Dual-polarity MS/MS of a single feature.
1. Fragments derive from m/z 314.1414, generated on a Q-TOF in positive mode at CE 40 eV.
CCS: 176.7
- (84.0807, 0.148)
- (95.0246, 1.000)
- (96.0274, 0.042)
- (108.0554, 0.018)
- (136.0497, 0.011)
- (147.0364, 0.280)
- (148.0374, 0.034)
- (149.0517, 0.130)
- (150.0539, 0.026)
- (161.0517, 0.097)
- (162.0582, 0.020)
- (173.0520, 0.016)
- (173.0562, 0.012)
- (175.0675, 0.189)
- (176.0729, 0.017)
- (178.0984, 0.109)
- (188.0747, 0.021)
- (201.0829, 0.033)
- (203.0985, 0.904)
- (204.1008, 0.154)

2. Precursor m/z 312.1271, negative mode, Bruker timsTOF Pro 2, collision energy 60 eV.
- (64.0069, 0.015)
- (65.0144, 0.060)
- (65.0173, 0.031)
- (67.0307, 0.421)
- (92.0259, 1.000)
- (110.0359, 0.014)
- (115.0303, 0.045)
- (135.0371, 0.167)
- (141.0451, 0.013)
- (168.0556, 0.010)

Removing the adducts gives 313.1341 from 314.1414 as [M+H]+; 313.1344 from 312.1271 as [M-H]-.
Formula	C16H16FN5O
Fragments	from the [M-H]- precursor, 135.0371 C7H4FN2-; 115.0303 C7H3N2-; 92.0259 C4H2N3-; 67.0307 C3H3N2-; 65.0144 C3HN2-
Name	N-[1-(4-cyano-2-fluorophenyl)piperidin-3-yl]-1H-pyrazole-4-carboxamide
Smiles	N#Cc1ccc(N2CCCC(NC(=O)c3cn[nH]c3)C2)c(F)c1
